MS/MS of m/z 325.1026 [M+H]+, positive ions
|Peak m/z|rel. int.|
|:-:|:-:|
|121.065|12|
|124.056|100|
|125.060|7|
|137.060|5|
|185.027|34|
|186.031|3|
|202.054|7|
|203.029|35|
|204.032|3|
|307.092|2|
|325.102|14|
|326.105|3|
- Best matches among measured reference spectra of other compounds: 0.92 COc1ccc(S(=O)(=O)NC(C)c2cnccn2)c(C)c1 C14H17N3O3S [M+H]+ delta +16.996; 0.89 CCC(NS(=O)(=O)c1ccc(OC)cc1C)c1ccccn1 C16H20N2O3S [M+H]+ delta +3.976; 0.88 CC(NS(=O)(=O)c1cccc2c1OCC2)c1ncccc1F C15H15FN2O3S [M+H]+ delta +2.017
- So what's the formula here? C15H17FN2O3S
- Molecular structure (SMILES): COc1ccc(S(=O)(=O)NC(C)c2ncccc2F)c(C)c1
- MS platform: Bruker timsTOF Pro 2
- CE: 20 eV
